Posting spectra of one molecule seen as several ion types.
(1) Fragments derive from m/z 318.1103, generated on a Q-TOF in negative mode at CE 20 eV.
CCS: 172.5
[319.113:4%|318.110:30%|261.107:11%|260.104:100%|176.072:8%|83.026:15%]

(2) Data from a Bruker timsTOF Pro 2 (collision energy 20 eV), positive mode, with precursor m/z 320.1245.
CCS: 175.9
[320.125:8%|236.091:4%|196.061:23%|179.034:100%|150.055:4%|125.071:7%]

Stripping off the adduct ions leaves 319.1176 from 318.1103 as [M-H]-; 319.1172 from 320.1245 as [M+H]+.
Question: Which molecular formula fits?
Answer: C15H17N3O5
Question: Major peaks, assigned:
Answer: from the [M+H]+ precursor, 236.091 C12H14NO4+, 196.061 C9H10NO4+, 179.034 C9H7O4+, 150.055 C8H8NO2+, 125.071 C6H9N2O+
Question: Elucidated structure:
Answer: Cc1nc(C(C)(C)NC(=O)c2cccc(OCC(=O)O)c2)no1
